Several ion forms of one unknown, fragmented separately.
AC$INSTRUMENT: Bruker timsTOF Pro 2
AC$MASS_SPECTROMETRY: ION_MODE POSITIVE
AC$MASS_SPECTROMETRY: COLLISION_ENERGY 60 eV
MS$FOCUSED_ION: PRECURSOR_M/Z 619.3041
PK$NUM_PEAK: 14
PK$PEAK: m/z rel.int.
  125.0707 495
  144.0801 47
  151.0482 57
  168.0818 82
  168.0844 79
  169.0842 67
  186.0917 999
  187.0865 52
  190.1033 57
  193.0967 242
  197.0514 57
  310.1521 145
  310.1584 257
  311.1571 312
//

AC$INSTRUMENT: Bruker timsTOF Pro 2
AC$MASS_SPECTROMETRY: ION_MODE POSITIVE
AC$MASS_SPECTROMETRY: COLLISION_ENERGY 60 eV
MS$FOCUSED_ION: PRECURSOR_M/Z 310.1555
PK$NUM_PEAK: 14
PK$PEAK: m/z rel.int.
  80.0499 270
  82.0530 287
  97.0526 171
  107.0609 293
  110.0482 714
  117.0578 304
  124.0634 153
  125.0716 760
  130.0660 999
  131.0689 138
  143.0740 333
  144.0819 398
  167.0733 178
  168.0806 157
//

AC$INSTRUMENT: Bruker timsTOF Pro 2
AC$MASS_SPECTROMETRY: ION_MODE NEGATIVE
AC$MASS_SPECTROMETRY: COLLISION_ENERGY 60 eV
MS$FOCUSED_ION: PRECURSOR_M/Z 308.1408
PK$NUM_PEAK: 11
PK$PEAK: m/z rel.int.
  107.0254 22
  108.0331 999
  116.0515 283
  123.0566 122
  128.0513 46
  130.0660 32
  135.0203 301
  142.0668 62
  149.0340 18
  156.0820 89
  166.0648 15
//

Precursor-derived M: 309.1484 from 619.3041 as [2M+H]+; 309.1482 from 310.1555 as [M+H]+; 309.1481 from 308.1408 as [M-H]-.
Chemical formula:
C18H19N3O2
Main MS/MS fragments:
from the [2M+H]+ precursor, 168.0818 C12H10N+; 125.0707 C6H9N2O+
Structural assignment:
C(CCc1c[nH]c2ccccc12)C(=O)Nc1ccc(=O)n(C)c1
Best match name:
4-(1H-indol-3-yl)-N-(1-methyl-6-oxo-1,6-dihydropyridin-3-yl)butanamide
